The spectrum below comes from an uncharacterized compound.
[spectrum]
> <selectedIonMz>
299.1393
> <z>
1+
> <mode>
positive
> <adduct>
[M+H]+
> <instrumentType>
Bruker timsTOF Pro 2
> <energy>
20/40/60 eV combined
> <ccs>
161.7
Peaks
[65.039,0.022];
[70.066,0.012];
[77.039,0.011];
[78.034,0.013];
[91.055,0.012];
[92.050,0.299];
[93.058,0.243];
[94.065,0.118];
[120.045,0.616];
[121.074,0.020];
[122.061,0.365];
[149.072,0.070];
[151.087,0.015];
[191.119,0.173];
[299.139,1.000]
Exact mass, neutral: 298.1317
PRECURSOR_FORMULA: C17H19N2O3+
Dominant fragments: 191.119 C11H15N2O+, 122.061 C7H8NO+, 120.045 C7H6NO+, 93.058 C6H7N+, 92.050 C6H6N+
What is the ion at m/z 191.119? C11H15N2O+
Determine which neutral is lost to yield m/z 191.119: C6H4O2
Neutral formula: C17H18N2O3
Unsaturation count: 10
Functional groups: amide, benzene ring, pyridine
Inferred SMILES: Cc1ccc(C(=O)N(C)CC2COc3ccccc3O2)cn1
